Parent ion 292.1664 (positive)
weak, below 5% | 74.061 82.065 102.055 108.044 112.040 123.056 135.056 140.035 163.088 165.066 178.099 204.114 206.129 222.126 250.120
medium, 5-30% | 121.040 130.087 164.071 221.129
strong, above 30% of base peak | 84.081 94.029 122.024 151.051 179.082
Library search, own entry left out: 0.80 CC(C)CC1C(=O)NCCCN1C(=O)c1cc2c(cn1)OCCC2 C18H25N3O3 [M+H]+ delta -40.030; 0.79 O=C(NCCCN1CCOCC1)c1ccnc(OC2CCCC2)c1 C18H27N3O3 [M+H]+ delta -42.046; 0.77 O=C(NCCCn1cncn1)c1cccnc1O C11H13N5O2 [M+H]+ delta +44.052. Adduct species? [M+H]+. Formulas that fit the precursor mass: C8H21N9OS (+0.5 ppm), C15H21N3O3 (+2.9 ppm), C9H22N7O2P (+6.4 ppm), C12H25N3O3S (-8.7 ppm), C10H19F2N7O (-9.6 ppm); 15 CHNOPSFCl formulas within 10 ppm. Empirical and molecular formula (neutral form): C15H21N3O3. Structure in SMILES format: CC(C)Oc1ccc(C(=O)N2CCCNC(=O)C2C)nc1. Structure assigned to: (3S)-3-methyl-4-[5-(propan-2-yloxy)pyridine-2-carbonyl]-1,4-diazepan-2-one. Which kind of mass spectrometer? Bruker timsTOF Pro 2. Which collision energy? 40 eV. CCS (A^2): 170.6.
